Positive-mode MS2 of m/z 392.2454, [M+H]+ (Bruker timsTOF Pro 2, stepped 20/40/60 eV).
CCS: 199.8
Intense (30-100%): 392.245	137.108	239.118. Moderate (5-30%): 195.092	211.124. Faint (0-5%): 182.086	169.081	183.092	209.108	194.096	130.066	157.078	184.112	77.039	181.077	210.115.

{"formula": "C23H29N5O", "smiles": "C1CCc2c(C(=O)NCCc3c(C)nn(C)c3C)nn(-c3ccccc3)c2CC1"}
